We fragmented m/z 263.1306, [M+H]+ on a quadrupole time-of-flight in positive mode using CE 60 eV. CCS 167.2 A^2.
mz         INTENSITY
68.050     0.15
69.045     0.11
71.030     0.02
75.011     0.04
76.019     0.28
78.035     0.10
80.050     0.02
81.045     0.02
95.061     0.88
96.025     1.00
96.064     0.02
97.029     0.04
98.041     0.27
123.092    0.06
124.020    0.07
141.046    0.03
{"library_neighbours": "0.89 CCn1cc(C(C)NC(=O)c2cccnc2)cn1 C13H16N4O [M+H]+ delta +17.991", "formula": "C13H15FN4O", "precursor_ion": "C13H16FN4O+", "smiles": "CCn1cc(C(C)NC(=O)c2cncc(F)c2)cn1", "name": "N-[1-(1-ethyl-1H-pyrazol-4-yl)ethyl]-5-fluoropyridine-3-carboxamide"}
